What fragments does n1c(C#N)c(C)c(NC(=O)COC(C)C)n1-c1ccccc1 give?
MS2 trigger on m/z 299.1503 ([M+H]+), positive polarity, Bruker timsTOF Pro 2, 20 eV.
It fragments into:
199.0987/0.29 <C11H11N4+>;
211.0986/0.56 <C12H11N4+>;
239.0942/0.03 <C13H11N4O+>;
257.1044/0.55 <C13H13N4O2+>;
271.1564/0.04 <C15H19N4O+>;
299.1510/1.00 <C16H19N4O2+>
